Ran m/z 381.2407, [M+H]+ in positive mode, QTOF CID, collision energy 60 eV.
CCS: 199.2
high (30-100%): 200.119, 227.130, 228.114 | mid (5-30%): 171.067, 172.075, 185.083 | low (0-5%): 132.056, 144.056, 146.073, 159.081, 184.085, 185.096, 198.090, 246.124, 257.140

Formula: C21H28N6O
Smiles: Cc1cc(C(=O)NCC(C)Cn2ccnc2C)c2nc3n(c2n1)CCCCC3
